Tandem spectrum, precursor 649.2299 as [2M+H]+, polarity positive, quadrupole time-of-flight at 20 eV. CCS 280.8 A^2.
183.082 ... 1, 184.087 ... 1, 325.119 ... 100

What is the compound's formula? C18H16N2O4. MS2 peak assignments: 325.119 C18H17N2O4+. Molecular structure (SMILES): Cn1oc(C(=O)NCc2ccc(Oc3ccccc3)cc2)cc1=O.
